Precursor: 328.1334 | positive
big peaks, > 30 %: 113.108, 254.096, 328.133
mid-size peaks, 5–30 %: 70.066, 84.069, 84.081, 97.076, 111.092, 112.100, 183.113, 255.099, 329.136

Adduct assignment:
[M+H]+
Monoisotopic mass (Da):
327.1253
Candidate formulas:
C16H23Cl2N3 (-2.4 ppm), C14H21N3O4S (+2.6 ppm), C12H18FN7OS (-5.0 ppm), C15H14FN7O (+5.3 ppm); 50 CHNOPSFCl formulas within 10 ppm
Suggest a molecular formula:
C14H21N3O4S
Which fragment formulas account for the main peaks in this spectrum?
254.096 C11H16N3O2S+; 113.108 C6H13N2+; 84.081 C5H10N+
Structural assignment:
CC(C(=O)OCC)N1CCN(S(=O)(=O)c2cccnc2)CC1
State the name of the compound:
ethyl 2-[4-(pyridine-3-sulfonyl)piperazin-1-yl]propanoate
Instrument:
Bruker timsTOF Pro 2
Collision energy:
stepped 20/40/60 eV
CCS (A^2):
176.2
